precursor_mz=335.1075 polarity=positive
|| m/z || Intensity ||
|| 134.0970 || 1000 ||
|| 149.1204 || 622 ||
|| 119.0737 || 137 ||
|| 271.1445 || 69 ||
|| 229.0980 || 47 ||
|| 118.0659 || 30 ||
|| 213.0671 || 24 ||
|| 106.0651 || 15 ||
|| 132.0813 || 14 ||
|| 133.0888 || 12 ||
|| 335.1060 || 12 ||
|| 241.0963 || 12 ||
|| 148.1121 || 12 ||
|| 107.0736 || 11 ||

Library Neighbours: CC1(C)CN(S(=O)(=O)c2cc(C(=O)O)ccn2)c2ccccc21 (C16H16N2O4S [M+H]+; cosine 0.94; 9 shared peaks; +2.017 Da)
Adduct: [M+H]+
Candidate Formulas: C11H21F2O7P (+2.8 ppm), C16H18N2O4S (+4.5 ppm), C16H19ClN4S (-5.0 ppm), C11H16ClF5N4 (+5.6 ppm), C13H14N6O5 (-7.0 ppm); 88 CHNOPSFCl formulas within 10 ppm
Formula: C16H18N2O4S
Precursor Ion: C16H19N2O4S+
Fragments: 149.1204 C10H15N+, 134.0970 C9H12N+
Smiles: CC(C)c1ccc(N(C)S(=O)(=O)c2cc(C(=O)O)ccn2)cc1
Instrument: Bruker timsTOF Pro 2
Collision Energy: stepped 20/40/60 eV
Ccs: 255.8
